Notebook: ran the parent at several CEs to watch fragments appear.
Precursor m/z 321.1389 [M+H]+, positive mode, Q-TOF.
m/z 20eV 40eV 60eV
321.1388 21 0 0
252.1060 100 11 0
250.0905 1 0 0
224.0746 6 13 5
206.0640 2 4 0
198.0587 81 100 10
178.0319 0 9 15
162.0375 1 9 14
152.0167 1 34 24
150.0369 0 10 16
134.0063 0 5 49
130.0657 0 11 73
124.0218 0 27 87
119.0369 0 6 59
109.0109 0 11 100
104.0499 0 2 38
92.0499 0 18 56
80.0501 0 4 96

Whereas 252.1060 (C13H18NO2S+) is the most intense fragment under gentle conditions, 109.0109 (C6H5S+) prevails under harsh ones.
Which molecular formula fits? C15H20N4O2S. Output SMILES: c1ccc(N2CCC(n3ccnn3)CC2)c(S(=O)(=O)CC)c1.
